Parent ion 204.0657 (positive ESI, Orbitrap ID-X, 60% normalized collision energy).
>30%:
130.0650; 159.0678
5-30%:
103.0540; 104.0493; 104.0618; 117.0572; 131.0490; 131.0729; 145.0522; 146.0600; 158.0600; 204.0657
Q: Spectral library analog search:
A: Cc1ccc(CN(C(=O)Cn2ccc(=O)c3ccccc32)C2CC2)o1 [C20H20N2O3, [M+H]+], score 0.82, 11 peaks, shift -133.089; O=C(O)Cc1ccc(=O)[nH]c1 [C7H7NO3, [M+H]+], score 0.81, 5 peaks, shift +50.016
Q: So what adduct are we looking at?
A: [M+H]+
Q: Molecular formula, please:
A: C11H9NO3
Q: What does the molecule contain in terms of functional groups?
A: carboxylic acid, benzene ring, pyridine
Q: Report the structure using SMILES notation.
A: c1cccc2c1c(=O)ccn2CC(=O)O
